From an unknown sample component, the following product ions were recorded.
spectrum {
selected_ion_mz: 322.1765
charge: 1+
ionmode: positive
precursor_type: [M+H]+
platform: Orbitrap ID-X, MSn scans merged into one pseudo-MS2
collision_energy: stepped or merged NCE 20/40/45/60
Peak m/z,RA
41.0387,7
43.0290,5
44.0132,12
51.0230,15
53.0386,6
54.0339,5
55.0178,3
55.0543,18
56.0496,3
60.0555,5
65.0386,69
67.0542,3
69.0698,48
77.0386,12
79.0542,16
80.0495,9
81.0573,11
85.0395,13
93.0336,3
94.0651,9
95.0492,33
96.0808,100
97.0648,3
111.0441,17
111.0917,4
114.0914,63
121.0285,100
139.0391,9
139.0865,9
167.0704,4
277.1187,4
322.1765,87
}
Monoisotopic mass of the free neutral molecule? 321.1689. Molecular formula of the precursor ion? C16H24N3O4+. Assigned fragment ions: 121.0285 C7H5O2+, 96.0808 C6H10N+, 65.0386 C5H5+. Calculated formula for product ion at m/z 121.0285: C7H5O2+. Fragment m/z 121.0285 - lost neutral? C9H19N3O2. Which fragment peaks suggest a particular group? 77.0386 = phenyl. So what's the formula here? C16H23N3O4. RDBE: 7. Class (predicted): Benzene and substituted derivatives / Benzoic acids and derivatives. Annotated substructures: ester, guanidine, benzene ring. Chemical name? gabexate. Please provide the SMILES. C(=O)(OCC)c1ccc(OC(=O)CCCCCN=C(N)N)cc1.
